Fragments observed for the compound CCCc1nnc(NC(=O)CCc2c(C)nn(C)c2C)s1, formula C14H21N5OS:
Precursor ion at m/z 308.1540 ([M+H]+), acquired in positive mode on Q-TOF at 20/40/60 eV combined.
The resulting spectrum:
308.154 [43]
165.103 [55]
144.059 [46]
123.092 [100]
111.092 [13]
102.037 [3]
75.001 [7]
CCS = 170.7
